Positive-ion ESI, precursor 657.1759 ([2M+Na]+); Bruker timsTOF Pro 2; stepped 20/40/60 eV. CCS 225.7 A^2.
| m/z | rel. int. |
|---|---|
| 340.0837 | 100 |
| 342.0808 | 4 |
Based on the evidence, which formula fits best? C16H16ClN3O2
